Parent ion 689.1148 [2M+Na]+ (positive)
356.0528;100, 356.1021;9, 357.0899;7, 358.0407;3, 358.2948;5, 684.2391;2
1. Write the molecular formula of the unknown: C12H16FN3O3S2
2. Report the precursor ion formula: C24H32F2N6NaO6S4+
3. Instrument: Bruker timsTOF Pro 2
4. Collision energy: 20 eV
